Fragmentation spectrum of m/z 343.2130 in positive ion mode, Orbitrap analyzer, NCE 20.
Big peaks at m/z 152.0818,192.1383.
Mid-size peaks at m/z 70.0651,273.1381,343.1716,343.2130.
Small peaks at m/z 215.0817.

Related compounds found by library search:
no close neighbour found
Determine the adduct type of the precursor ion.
[M+H]+
Composition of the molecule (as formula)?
C19H26N4O2
For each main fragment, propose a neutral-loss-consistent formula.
192.1383 C12H18NO+; 152.0818 C7H10N3O+; 70.0651 C4H8N+
Can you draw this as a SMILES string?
CCc1cc(NC(=O)N2CCCC2Cc2cccc(OC)c2)n(C)n1
